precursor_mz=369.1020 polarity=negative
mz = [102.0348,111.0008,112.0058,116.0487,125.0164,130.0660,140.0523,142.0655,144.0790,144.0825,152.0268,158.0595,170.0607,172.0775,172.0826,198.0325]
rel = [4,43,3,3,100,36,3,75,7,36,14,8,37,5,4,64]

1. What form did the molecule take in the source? [M-H]-
2. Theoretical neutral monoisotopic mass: 370.1084
3. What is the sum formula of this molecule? C20H19ClN2O3
4. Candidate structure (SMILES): Cc1cccc2[nH]cc(CC(=O)N(CC(=O)O)Cc3ccc(Cl)cc3)c12
5. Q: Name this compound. 2-{N-[(4-chlorophenyl)methyl]-2-(4-methyl-1H-indol-3-yl)acetamido}acetic acid
6. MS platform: Bruker timsTOF Pro 2
7. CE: 60 eV
8. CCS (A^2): 193.4
